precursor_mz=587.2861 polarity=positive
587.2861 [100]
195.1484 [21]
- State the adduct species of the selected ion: [M+H]+
- Neutral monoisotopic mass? 586.2791
- Possible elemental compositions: C33H38N4O6 (-0.5 ppm), C21H41ClF6N8S (+3.5 ppm), C32H49Cl2FO2S (-4.5 ppm), C23H47ClF3N2O7P (+4.6 ppm); 235 CHNOPSFCl formulas within 5 ppm
- What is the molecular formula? C33H38N4O6
- Write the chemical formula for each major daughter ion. 195.1484 C11H19N2O+
- State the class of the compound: Camptothecins
- Natural-product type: Alkaloids > Tryptophan alkaloids > Pyrroloquinoline alkaloids
- Name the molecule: irinotecan
- Suggested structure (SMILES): CCc1c2c(nc3ccc(OC(=O)N4CCC(N5CCCCC5)CC4)cc13)-c1cc3c(c(=O)n1C2)COC(=O)C3(O)CC
- Known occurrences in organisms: Taiwanofungus camphoratus, Glycyrrhiza glabra
- Instrument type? Orbitrap ID-X
- Collision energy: 20% (normalized)
